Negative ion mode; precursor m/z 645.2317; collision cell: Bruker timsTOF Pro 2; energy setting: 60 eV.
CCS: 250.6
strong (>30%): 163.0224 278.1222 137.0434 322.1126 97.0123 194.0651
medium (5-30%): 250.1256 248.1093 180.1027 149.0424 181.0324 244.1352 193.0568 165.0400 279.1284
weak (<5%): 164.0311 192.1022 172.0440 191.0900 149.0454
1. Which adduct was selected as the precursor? [2M-H]-
2. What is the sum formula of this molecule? C16H21NO4S
3. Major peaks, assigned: 322.1126 C16H20NO4S-; 278.1222 C15H20NO2S-; 163.0224 C9H7OS-; 137.0434 C8H9S-; 97.0123 C5H5S-
4. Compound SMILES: C(C(=O)O)N(C(=O)C1CC1c1sccc1C)C1CCOCC1
5. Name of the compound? 2-{1-[2-(3-methylthiophen-2-yl)cyclopropyl]-N-(oxan-4-yl)formamido}acetic acid
